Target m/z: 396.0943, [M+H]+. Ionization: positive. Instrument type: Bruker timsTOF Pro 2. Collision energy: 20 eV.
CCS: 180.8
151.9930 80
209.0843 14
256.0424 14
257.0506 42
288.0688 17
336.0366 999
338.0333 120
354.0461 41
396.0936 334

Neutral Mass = 395.0861
Formula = C18H21NO5S2
Fragments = 354.0461 C15H16NO5S2+; 336.0366 C15H14NO4S2+; 151.9930 C7H4O2S+
Smiles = CC(C)S(=O)(=O)c1ccc(C(=O)N(C)c2ccc(S(C)(=O)=O)cc2)cc1
